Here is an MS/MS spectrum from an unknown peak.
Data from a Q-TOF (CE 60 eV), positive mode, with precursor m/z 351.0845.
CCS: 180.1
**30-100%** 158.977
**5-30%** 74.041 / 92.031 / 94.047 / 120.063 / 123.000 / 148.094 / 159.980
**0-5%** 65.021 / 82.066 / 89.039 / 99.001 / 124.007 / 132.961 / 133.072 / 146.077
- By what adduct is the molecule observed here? [M+H]+
- Which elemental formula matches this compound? C15H18Cl2F2N2O
- Functional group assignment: amide, tertiary amine, benzene ring, piperidine, aryl chloride
- Structural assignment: O=C(Cc1ccc(Cl)c(Cl)c1)NC1CCN(CC(F)F)CC1
